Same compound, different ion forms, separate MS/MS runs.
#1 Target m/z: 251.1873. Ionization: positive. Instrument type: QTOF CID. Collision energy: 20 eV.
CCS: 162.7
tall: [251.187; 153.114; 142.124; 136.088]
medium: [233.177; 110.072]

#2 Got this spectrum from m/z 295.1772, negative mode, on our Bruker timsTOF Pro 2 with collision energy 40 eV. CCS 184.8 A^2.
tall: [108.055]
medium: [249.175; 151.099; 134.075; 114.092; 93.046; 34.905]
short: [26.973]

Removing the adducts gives 250.1800 from 251.1873 as [M+H]+, 250.1790 from 295.1772 as [M+HCOO]-.
1. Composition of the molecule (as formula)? C13H22N4O
2. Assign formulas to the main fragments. from the [M+H]+ precursor, 233.177 C13H21N4+; 153.114 C7H13N4+; 142.124 C8H16NO+; 136.088 C7H10N3+; 110.072 C5H8N3+
3. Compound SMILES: CCC(CC)C(=O)NCCNc1ccc(C)nn1
